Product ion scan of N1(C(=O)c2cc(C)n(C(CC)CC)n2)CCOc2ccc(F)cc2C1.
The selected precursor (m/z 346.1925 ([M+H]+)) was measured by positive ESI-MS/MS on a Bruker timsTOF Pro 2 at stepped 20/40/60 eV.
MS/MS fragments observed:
idx,m/z,abundance,Ion
1,108.0559,8,C5H6N3+
2,109.0400,100,C5H5N2O+
3,152.0823,11,C7H10N3O+
4,179.1185,55,
5,222.1605,10,C12H20N3O+
6,276.1144,3,C14H15FN3O2+
7,346.1933,37,C19H25FN3O2+
Ion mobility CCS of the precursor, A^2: 183.1
